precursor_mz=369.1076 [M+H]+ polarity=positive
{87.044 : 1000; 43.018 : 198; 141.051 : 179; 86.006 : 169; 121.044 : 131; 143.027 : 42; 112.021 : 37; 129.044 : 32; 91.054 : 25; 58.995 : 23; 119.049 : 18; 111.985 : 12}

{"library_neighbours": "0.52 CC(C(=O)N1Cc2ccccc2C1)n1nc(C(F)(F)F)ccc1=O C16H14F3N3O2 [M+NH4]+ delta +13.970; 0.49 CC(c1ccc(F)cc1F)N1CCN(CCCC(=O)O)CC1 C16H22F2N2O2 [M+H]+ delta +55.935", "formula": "C17H18F2N2O3S", "fragments": "143.027 C5H7N2OS+; 141.051 C8H7F2+; 121.044 C8H6F+; 112.021 C5H6NS+; 87.044 C4H7O2+; 86.006 C3H4NS+; 43.018 C2H3O+", "diagnostic_ions": "91.054 = benzyl/tropylium", "smiles": "CC(c1cc(F)ccc1F)N(C)C(=O)c1cnc(C2(C)OCCO2)s1", "instrument": "Orbitrap ID-X", "collision_energy": "NCE 60"}
